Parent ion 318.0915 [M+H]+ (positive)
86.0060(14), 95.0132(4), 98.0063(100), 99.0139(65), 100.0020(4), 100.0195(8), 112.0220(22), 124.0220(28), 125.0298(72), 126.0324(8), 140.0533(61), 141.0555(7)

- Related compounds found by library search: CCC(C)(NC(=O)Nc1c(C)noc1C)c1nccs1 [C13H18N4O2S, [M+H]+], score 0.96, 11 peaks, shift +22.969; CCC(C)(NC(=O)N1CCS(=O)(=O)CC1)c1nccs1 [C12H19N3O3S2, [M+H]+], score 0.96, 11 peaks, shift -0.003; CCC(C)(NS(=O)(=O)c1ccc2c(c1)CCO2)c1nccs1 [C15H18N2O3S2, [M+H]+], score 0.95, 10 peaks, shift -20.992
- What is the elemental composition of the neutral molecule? C15H15N3O3S
- Major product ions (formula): 140.0533 C7H10NS+; 125.0298 C6H7NS+; 124.0220 C6H6NS+; 112.0220 C5H6NS+; 86.0060 C3H4NS+
- Resolved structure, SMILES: CCC(C)(NC(=O)c1cc(-c2ccco2)on1)c1nccs1
- Instrument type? Bruker timsTOF Pro 2
- Energy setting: 60 eV
- Collision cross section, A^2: 173.6
